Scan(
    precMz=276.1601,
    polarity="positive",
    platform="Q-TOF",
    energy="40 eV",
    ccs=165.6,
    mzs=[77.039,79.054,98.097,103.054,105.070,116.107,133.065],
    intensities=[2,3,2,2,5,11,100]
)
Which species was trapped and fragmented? [M+H]+. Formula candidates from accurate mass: C16H21NO3 (+2.5 ppm), C14H23F2NS (+3.3 ppm), C11H21F4NO2 (+7.2 ppm); 10 CHNOPSFCl formulas within 10 ppm. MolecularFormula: C16H21NO3. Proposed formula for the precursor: C16H22NO3+. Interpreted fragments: 133.065 C9H9O+; 116.107 C6H14NO+; 105.070 C8H9+. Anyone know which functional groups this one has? amide, benzene ring, morpholine. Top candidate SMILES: c12cc(CC(=O)N3CC(C)OCC3C)ccc1OCC2.
